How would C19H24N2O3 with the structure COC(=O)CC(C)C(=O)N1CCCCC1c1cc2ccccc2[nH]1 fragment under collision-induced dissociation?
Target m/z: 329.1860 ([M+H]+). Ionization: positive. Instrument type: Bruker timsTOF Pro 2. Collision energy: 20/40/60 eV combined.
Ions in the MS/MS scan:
| m/z | rel. int. | ion |
|---|---|---|
| 84.0821 | 999 | C5H10N+ |
| 101.0611 | 86 | C5H9O2+ |
| 129.0565 | 683 | C6H9O3+ |
| 130.0650 | 165 | C9H8N+ |
| 143.0744 | 72 | C10H9N+ |
| 156.0817 | 95 | C11H10N+ |
| 168.0817 | 78 | C12H10N+ |
| 169.0893 | 63 | C12H11N+ |
| 184.1131 | 509 | C13H14N+ |
| 212.1290 | 300 | C11H18NO3+ |
| 329.1874 | 62 | C19H25N2O3+ |
